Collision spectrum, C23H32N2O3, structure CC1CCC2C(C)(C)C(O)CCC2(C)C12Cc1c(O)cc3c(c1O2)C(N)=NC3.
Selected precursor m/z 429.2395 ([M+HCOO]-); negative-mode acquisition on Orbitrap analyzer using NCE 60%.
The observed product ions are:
Minor (up to 5%): 162.0434 44.9980 | Major (over 30%): 383.2314 176.0588 175.0509
